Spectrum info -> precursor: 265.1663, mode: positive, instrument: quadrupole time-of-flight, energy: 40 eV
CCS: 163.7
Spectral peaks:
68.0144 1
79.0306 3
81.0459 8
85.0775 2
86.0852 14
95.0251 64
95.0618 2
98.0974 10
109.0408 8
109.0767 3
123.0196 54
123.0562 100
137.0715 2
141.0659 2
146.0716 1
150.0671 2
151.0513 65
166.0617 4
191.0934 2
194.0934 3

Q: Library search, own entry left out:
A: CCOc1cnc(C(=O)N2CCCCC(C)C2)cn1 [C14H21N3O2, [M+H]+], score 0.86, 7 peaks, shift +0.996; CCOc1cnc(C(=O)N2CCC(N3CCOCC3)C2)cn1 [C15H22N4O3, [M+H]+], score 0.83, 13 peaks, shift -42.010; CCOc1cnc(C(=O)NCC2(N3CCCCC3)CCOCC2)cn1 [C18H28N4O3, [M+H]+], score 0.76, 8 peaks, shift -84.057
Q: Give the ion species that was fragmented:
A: [M+H]+
Q: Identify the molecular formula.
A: C13H20N4O2
Q: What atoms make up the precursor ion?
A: C13H21N4O2+
Q: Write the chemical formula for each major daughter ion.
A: 151.0513 C7H7N2O2+; 123.0562 C6H7N2O+; 95.0251 C4H3N2O+
Q: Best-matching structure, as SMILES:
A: CCOc1cnc(C(=O)N2CCC(N(C)C)C2)cn1
